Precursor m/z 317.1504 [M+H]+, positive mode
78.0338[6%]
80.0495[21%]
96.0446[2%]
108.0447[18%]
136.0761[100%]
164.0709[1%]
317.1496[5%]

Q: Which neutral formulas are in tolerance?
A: C9H22ClFN6O3 (+1.7 ppm), C17H20N2O4 (+2.6 ppm), C12H26F2N2OS2 (-7.4 ppm); 45 CHNOPSFCl formulas within 10 ppm
Q: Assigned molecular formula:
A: C17H20N2O4
Q: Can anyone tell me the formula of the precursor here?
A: C17H21N2O4+
Q: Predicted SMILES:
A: O=C(OCCCn1ccccc1=O)c1noc2c1CCCCC2
Q: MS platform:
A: Bruker timsTOF Pro 2
Q: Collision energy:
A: stepped 20/40/60 eV
Q: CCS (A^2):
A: 171.7
